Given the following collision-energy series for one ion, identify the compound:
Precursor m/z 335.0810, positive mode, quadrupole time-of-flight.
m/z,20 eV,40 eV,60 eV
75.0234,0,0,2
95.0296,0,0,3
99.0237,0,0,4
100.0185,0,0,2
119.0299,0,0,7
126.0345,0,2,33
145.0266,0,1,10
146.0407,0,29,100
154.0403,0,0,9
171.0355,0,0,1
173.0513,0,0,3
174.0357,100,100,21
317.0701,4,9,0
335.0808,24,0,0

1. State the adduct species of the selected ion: [M+H]+
2. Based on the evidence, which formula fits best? C17H10F4N2O
3. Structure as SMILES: O=C(Nc1ccc(C(F)(F)F)cc1)c1cc(F)cc2cccnc12
4. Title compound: 6-fluoro-N-[4-(trifluoromethyl)phenyl]quinoline-8-carboxamide
